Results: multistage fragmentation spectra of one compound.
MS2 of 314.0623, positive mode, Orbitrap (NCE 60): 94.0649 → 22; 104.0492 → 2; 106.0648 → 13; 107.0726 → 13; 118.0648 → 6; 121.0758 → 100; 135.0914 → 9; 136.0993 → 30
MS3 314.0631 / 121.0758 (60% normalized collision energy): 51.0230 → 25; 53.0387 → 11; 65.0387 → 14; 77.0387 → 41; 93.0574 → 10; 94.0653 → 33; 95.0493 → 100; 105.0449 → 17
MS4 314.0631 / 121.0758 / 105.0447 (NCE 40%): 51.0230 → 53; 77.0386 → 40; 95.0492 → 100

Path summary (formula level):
C12H16N3O3S2+, minus C5H7NO3S2 gives C7H9N2+, minus CH4 gives C6H5N2+
Fragmented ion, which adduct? [M+H]+. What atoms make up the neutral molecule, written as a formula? C12H15N3O3S2. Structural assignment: COc1cc(S(=O)(=O)Nc2ccccc2N(C)C)sn1.
